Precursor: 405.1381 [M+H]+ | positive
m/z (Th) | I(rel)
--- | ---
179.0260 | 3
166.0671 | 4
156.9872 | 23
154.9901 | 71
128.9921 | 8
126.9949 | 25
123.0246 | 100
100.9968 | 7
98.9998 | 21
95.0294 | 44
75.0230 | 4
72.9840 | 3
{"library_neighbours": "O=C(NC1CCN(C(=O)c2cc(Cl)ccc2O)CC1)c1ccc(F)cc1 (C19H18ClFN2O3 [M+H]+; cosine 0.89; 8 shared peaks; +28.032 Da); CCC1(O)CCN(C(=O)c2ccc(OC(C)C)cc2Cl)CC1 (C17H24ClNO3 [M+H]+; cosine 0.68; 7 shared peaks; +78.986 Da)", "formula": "C21H22ClFN2O3", "fragments": "126.9949 C6H4ClO+; 123.0246 C7H4FO+; 95.0294 C6H4F+", "smiles": "CC(C)Oc1ccc(Cl)cc1C(=O)N1CCN(C(=O)c2cccc(F)c2)CC1", "instrument": "Bruker timsTOF Pro 2", "collision_energy": "60 eV", "ccs": "198.2"}
